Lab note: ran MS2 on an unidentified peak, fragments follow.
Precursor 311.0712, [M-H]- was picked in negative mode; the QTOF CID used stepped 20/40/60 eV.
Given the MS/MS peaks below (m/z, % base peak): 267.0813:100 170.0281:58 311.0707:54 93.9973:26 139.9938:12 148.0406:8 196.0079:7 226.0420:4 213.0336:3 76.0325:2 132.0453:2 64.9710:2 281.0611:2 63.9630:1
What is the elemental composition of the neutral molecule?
C13H16N2O5S
What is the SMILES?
CNS(=O)(=O)c1ccc(C(=O)N2CCC(C(=O)O)C2)cc1
